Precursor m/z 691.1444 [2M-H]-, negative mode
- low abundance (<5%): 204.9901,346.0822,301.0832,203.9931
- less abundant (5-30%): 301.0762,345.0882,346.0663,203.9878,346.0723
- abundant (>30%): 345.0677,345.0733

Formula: C14H19ClN2O4S
Precursor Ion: C28H37Cl2N4O8S2-
Instrument: Bruker timsTOF Pro 2
Collision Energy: 40 eV
Ccs: 246.3
